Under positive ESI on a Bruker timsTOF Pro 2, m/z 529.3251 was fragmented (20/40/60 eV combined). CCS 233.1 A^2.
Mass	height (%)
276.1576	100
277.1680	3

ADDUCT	[2M+Na]+
FORMULA	C14H23NO3
FRAGMENTS	276.1576 C14H23NNaO3+
